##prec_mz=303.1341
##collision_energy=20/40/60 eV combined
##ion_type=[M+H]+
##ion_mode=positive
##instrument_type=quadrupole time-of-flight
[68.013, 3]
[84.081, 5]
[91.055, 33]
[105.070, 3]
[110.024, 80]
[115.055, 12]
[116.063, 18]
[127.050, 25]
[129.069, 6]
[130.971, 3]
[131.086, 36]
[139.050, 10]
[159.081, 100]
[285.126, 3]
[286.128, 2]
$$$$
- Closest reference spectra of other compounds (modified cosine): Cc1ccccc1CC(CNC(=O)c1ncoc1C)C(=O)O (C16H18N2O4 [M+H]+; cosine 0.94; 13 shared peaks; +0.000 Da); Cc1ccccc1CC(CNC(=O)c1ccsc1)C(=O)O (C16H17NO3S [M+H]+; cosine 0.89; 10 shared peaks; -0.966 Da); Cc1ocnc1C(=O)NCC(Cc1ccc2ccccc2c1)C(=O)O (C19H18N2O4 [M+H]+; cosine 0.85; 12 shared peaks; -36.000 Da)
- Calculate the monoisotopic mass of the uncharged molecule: 302.1267
- Formulas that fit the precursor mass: C16H18N2O4 (+0.6 ppm), C13H19FN2O5 (-3.2 ppm), C11H18F4N2O3 (+4.9 ppm), C12H14N8O2 (+9.4 ppm); 41 CHNOPSFCl formulas within 10 ppm
- Give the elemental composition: C16H18N2O4
- What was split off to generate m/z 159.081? C5H8N2O3
- Structure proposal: Cc1cccc(CC(CNC(=O)c2ncoc2C)C(=O)O)c1
- Putative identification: 3-[(5-methyl-1,3-oxazol-4-yl)formamido]-2-[(3-methylphenyl)methyl]propanoic acid
